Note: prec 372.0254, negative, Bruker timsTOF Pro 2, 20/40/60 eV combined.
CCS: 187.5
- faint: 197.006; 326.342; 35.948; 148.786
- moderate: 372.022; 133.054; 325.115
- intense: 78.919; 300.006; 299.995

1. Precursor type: [M-H]-
2. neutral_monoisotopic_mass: 373.0325
3. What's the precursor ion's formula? C15H16BrFNO4-
4. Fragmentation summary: 300.006 C12H12BrFNO2-; 78.919 Br-
5. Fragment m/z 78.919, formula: Br-
6. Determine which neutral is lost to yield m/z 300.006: C3H4O2
7. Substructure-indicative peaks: 78.919 = bromide
8. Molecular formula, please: C15H17BrFNO4
9. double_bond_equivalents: 7
10. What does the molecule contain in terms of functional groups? carboxylic acid; amide; benzene ring; aryl fluoride; aryl bromide
11. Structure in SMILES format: O=C(O)CCN(CC1CCCO1)C(=O)c1cc(F)cc(Br)c1
